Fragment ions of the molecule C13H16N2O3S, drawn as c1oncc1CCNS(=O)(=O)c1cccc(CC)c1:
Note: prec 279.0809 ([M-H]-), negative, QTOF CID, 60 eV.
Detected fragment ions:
(184.0439 23), (169.0203 16), (121.0656 15), (120.0824 100), (106.0426 20), (105.0585 87), (79.9809 62), (78.9732 82)
Ion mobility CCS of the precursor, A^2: 161.0
